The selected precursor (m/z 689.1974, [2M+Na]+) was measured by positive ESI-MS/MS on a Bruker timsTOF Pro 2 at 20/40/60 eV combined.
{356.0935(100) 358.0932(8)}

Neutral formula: C17H19NO4S. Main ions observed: 356.0935 C17H19NNaO4S+.
